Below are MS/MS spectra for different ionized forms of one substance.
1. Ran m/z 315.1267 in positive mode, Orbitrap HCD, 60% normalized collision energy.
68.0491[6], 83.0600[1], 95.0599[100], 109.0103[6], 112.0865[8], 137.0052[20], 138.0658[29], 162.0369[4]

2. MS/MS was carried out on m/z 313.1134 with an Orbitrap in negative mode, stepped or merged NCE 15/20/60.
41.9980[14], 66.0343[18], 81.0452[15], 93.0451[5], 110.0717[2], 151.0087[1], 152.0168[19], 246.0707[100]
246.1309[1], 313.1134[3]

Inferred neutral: 314.1194 from 315.1267 as [M+H]+; 314.1207 from 313.1134 as [M-H]-
{"formula": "C16H18N4OS", "fragments": "from the [M-H]- precursor, 246.0707 C12H12N3OS-; 93.0451 C5H5N2-; 81.0452 C4H5N2-; 66.0343 C4H4N-; 41.9980 CNO-", "smiles": "c1sccc1C(CC(=O)NCCc1cnc[nH]1)n1cccc1"}
